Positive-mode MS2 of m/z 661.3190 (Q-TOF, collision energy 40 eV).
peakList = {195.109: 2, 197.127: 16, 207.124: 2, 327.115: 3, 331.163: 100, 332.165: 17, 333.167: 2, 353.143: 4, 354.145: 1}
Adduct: [2M+H]+
Formula: C16H21F3N2O2
Fragments: 331.163 C16H22F3N2O2+; 197.127 C8H16F3N2+
Rdbe: 6
Name: 2-(3-hydroxyphenyl)-1-[6-methyl-4-(2,2,2-trifluoroethyl)-1,4-diazepan-1-yl]ethan-1-one
Smiles: CC1CN(CC(F)(F)F)CCN(C(=O)Cc2cccc(O)c2)C1
